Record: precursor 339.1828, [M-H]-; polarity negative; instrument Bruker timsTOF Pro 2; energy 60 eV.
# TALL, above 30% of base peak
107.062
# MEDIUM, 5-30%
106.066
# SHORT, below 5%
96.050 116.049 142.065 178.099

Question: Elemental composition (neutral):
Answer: C19H24N4O2
Question: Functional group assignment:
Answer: amide, tertiary amine, benzene ring, pyridine
Question: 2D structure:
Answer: Cc1ccc(NC(=O)CN(C)CCC(=O)Nc2ccccc2C)nc1
